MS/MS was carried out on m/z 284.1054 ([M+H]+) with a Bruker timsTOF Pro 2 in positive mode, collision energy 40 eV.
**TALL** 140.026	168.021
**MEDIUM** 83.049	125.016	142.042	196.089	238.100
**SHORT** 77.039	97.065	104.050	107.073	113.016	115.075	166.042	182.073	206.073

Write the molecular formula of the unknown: C14H18ClNO3. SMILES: Cc1ccc(NC(=O)CC(C)(C)CC(=O)O)cc1Cl.
